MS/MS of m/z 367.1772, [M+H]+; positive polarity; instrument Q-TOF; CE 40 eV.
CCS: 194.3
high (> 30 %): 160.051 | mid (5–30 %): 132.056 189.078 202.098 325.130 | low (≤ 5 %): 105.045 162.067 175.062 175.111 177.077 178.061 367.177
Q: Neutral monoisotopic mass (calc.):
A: 366.1692
Q: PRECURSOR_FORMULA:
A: C20H23N4O3+
Q: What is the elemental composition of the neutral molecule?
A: C20H22N4O3
Q: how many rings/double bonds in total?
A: 12
Q: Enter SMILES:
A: Cc1nc2c(cnn2C(C)C)cc1C(=O)NCC(C(=O)O)c1ccccc1
